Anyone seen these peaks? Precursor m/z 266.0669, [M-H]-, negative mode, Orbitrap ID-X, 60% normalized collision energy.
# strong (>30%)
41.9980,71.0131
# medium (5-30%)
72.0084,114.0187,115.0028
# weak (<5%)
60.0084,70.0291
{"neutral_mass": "267.0743", "precursor_ion": "C12H12NO6-", "fragments": "60.0084 CH2NO2-; 41.9980 CNO-", "diagnostic_ions": "41.9980 = cyanate", "formula": "C12H13NO6", "rdbe": "7", "class": "Amino acids, peptides, and analogues", "groups": "carboxylic acid, carbamate, benzene ring", "smiles": "O=C(O)CC(NC(=O)OCc1ccccc1)C(=O)O"}
